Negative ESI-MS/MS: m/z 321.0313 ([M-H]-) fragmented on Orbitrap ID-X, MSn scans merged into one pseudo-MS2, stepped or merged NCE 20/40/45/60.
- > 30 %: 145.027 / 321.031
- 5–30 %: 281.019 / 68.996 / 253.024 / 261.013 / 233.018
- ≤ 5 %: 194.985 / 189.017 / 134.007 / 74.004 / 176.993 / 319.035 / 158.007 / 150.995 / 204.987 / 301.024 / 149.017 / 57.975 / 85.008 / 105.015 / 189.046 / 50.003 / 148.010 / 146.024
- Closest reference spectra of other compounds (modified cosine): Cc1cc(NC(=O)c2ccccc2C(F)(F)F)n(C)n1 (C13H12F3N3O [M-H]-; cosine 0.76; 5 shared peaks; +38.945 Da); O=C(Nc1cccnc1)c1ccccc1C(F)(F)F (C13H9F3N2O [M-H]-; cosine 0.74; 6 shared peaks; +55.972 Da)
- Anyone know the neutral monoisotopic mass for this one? 322.0388
- Give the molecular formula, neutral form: C15H9F3N2OS
- Which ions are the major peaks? 281.019 C15H6FN2OS-; 261.013 C15H5N2OS-; 253.024 C14H6FN2S-; 233.018 C14H5N2S-; 145.027 C7H4F3-; 134.007 C7H4NS-; 68.996 CF3-
- Assigned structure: C(F)(F)(F)c1ccccc1C(=O)Nc1nc2ccccc2s1
